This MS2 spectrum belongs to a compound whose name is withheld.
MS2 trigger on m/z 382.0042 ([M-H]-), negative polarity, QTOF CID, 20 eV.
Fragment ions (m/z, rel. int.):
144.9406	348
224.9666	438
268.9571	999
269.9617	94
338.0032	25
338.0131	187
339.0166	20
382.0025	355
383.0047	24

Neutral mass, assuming [M-H]-: 382.0042 + 1.0073 = 383.0115 Da.
Allowing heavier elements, C14H14BrN3O5 fits at -0.5 ppm (RDBE 9).
Diagnostic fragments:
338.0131 C13H13BrN3O3-, loss of carbon dioxide (CO2)
224.9666 C8H6BrN2O-, loss of C6H7NO4
144.9406 C3H2BrN2-, loss of C11H11NO5
Q: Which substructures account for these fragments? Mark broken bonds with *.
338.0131 *C1COCCN1C(=O)c1ccc(Cn2cc(Br)cn2)o1
224.9666 *c1ccc(Cn2cc(Br)cn2)o1
144.9406 *n1cc(Br)cn1
Structure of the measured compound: 4-{5-[(4-bromo-1H-pyrazol-1-yl)methyl]furan-2-carbonyl}morpholine-3-carboxylic acid, C14H14BrN3O5, O=C(O)C1COCCN1C(=O)c1ccc(Cn2cc(Br)cn2)o1.
